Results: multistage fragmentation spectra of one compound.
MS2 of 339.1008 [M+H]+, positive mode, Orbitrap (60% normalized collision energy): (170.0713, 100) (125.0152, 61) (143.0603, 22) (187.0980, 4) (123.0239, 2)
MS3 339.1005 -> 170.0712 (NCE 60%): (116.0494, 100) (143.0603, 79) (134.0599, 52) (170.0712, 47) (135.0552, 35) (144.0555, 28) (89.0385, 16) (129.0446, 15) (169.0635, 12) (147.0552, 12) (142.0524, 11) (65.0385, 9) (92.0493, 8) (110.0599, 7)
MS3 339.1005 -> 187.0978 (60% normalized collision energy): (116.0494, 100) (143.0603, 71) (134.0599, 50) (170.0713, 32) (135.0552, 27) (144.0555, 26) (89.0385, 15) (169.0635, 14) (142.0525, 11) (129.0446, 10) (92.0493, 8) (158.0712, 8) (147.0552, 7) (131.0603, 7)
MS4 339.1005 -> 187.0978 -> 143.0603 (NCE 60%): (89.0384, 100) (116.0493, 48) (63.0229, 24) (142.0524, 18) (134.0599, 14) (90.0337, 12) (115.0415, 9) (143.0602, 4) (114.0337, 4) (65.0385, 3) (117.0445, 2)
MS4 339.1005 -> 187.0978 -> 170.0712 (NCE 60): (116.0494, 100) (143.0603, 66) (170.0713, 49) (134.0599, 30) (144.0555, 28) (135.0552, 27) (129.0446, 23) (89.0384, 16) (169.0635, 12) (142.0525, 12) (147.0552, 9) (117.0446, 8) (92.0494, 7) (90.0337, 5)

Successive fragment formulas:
C18H16ClN4O+ -(C8H8ClNO)-> C10H8N3+
C18H16ClN4O+ -(C8H5ClO)-> C10H11N4+ -(CH4N2)-> C9H7N2+
C18H16ClN4O+ -(C8H5ClO)-> C10H11N4+ -(H3N)-> C10H8N3+
formula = C18H15ClN4O
smiles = O=C(Cc1ccc(Cl)cc1)NCc1nccnc1-c1cccnc1
